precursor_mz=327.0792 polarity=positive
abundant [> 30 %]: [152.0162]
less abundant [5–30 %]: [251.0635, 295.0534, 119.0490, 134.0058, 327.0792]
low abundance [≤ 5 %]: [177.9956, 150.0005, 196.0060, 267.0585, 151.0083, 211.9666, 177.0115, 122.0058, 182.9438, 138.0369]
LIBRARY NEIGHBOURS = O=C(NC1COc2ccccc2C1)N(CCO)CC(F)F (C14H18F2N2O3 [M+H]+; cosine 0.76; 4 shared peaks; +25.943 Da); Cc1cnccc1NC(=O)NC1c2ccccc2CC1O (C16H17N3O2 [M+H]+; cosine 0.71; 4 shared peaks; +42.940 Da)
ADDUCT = [M+H]+
FORMULA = C17H14N2O3S
PRECURSOR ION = C17H15N2O3S+
FRAGMENTS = 295.0534 C16H11N2O2S+, 251.0635 C15H11N2S+, 152.0162 C7H6NOS+
GROUPS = ester, amide, methoxy, benzene ring, pyridine, thiophene
SMILES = COC(=O)c1sc2ncccc2c1NC(=O)c1cccc(C)c1
NAME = METHYL 3-(3-METHYLBENZAMIDO)THIENO[2,3-B]PYRIDINE-2-CARBOXYLATE
INSTRUMENT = Orbitrap ID-X
COLLISION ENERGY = NCE 45%
